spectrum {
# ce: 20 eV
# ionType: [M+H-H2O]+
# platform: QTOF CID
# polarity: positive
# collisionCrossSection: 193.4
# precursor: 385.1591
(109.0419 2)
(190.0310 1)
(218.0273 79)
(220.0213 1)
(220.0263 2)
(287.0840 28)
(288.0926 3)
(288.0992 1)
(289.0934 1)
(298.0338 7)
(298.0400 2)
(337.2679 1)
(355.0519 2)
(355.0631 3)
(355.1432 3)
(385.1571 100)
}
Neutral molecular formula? C21H26N2O4S. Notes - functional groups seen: amide, alcohol, methoxy, benzene ring, pyrrolidine, thiazole. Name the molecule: 3-{1-[2-(4-methoxyphenyl)-1,3-thiazole-5-carbonyl]pyrrolidin-2-yl}-4-methyloxan-4-ol. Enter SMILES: C1(C2CCCN2C(=O)c2cnc(-c3ccc(OC)cc3)s2)COCCC1(C)O.
